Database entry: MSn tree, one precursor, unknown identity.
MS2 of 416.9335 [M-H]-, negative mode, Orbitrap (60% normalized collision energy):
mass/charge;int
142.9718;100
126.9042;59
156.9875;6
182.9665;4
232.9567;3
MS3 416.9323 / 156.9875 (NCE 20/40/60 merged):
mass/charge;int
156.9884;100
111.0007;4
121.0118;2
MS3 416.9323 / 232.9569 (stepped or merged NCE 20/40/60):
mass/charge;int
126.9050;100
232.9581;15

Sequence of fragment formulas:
C14H11ClIN2OS-, minus C8H5ClOS gives C6H6IN2-
- Which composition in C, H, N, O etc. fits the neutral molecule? C14H12ClIN2OS
- Structure, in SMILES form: Cc1cc(I)cnc1NC(=O)CSc1ccc(Cl)cc1
